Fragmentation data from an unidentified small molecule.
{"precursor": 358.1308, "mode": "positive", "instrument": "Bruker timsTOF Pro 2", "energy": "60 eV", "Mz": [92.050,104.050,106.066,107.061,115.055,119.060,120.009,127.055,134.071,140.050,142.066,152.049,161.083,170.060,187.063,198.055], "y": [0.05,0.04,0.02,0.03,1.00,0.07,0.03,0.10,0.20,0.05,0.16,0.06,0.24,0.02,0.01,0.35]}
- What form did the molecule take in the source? [M+H]+
- Best-fit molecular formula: C20H15N5O2
- Candidate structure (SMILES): O=C(Nc1ccc(-c2nnc[nH]2)cc1)c1ccc(-c2ccccc2)[nH]c1=O
- Which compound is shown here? 2-oxo-6-phenyl-N-[4-(4H-1,2,4-triazol-3-yl)phenyl]-1,2-dihydropyridine-3-carboxamide
